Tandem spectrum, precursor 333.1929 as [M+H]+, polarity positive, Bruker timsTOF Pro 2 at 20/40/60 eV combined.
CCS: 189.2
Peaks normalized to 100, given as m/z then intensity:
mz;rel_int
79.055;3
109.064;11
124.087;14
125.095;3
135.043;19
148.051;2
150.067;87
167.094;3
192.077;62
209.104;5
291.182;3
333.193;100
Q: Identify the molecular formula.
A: C17H24N4O3
Q: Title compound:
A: N-methyl-N-(5-{[(octahydro-1-benzofuran-4-yl)carbamoyl]amino}pyridin-2-yl)acetamide
Q: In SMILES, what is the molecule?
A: CC(=O)N(C)c1ccc(NC(=O)NC2CCCC3OCCC23)cn1
